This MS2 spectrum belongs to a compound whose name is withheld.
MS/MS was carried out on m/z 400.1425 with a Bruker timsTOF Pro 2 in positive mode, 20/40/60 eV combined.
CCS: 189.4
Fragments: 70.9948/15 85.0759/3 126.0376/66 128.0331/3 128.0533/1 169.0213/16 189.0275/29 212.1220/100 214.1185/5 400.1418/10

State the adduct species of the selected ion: [M+H]+. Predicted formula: C17H20F3N5OS. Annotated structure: CCc1nc(CN2CCN(C(=O)Nc3ccc(C(F)(F)F)nc3)CC2)cs1.
